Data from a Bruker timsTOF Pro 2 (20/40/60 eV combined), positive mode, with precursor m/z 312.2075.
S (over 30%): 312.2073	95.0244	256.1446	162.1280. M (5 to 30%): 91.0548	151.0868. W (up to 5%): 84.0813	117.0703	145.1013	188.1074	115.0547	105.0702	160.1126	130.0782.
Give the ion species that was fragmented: [M+H]+
Monoisotopic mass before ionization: 311.1998
Major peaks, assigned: 256.1446 C15H18N3O+; 162.1280 C11H16N+; 151.0868 C8H11N2O+; 95.0244 C4H3N2O+; 91.0548 C7H7+
m/z 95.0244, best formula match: C4H3N2O+
What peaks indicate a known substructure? 91.0548 = benzyl/tropylium, 84.0813 = tetrahydropyridinium (piperidine type)
Formula: C19H25N3O
Structural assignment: CC(C)(C)n1cc(C(=O)N2CCC(c3ccccc3)CC2)cn1
